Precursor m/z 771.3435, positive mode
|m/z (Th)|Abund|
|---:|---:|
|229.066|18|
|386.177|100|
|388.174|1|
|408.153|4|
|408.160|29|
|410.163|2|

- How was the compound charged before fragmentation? [2M+H]+
- Determine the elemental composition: C22H24FNO4
- Structure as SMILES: c1c(OCc2ccc(F)cc2)cccc1C(=O)N1CCC(C(=O)OCC)CC1
- Instrument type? Bruker timsTOF Pro 2
- Collision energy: 40 eV
- Collision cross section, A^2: 277.9
